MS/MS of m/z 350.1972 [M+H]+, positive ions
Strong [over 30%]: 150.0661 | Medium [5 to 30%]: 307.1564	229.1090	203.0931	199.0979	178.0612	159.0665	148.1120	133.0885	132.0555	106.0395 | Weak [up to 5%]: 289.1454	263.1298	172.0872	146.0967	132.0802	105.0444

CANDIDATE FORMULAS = C20H23N5O (-1.0 ppm), C14H28ClF4N3 (-2.5 ppm), C17H32FNOS2 (-2.9 ppm), C17H29F2NO2S (+3.5 ppm); 13 CHNOPSFCl formulas within 5 ppm
FORMULA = C20H23N5O
NAME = 1-(2,5-DIMETHYLPHENYL)-4-{7-METHYLPYRAZOLO[1,5-A]PYRIMIDINE-5-CARBONYL}PIPERAZINE
SMILES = Cc1ccc(C)c(N2CCN(C(=O)c3cc(C)n4nccc4n3)CC2)c1
INSTRUMENT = Orbitrap ID-X
COLLISION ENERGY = 60% (normalized)
